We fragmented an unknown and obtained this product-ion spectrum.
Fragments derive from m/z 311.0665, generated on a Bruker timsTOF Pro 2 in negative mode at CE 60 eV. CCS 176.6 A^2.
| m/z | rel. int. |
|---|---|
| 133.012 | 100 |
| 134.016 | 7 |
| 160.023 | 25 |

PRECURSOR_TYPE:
[M-H]-
Deduce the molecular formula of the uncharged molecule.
C17H13FN2OS
Structure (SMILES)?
O=C(NCc1nc(-c2ccccc2)cs1)c1ccc(F)cc1
